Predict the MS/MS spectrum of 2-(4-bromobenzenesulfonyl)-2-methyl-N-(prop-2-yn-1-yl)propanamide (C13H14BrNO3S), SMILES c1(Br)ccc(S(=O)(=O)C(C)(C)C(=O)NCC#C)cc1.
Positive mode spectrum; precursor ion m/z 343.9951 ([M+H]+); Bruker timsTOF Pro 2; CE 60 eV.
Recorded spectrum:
76.0324 3 <C6H4+>; 77.0403 3; 82.0668 3 <C5H8N+>; 94.9961 8 <C5H3S+>; 96.0035 80 <C5H4S+>; 96.0814 17 <C6H10N+>; 110.0602 28 <C6H8NO+>; 117.0705 5; 118.0772 3; 123.9992 9 <C6H4OS+>; 124.0760 3 <C7H10NO+>; 130.9495 7; 154.9498 81 <C6H4Br+>; 158.9437 10; 168.9656 6; 172.9613 5; 174.9215 69 <C5H4BrS+>; 202.9166 100 <C6H4BrOS+>
CCS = 166.4
